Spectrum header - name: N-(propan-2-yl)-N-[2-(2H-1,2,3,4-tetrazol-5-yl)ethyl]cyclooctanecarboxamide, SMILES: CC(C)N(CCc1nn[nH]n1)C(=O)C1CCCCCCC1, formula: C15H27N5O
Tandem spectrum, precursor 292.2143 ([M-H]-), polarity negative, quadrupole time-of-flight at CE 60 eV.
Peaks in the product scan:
82.0274 9
83.0237 3
94.0163 4
95.0368 12
109.0788 12
138.0407 3
138.0443 3
143.0917 3
145.1019 3
154.1079 14
154.1228 22
163.1127 12
165.1292 3
180.1114 2
180.1396 5
194.1549 13
196.1715 100
197.1524 2
205.1315 4
Ion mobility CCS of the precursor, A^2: 176.6
